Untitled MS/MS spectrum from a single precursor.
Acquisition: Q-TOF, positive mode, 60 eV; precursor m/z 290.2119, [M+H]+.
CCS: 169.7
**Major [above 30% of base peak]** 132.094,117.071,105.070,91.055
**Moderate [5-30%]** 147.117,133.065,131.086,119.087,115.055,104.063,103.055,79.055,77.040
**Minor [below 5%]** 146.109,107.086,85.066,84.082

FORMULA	C18H27NO2
SMILES	CC1(NC(=O)CCc2ccc(C(C)(C)C)cc2)CCOC1
